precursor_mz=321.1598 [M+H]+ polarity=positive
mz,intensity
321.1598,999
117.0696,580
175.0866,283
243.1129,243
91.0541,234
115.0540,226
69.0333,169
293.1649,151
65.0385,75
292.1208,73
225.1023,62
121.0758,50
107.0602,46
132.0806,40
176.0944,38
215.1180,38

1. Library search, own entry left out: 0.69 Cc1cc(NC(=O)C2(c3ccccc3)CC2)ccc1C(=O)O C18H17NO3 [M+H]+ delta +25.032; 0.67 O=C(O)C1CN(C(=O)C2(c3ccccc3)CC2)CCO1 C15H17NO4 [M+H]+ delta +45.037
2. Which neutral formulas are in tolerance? C20H20N2O2 (+0.1 ppm), C12H21F5N2O2 (+0.6 ppm), C12H22ClFN6O (-0.8 ppm), C13H17FN8O (+5.0 ppm); 18 CHNOPSFCl formulas within 5 ppm
3. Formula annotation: C20H20N2O2
4. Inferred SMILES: c1ccc(C2(C(=O)Nc3ccc(N4CCCC4=O)cc3)CC2)cc1
5. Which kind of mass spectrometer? Orbitrap ID-X, MSn scans merged into one pseudo-MS2
6. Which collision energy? stepped or merged NCE 20/40/45/60
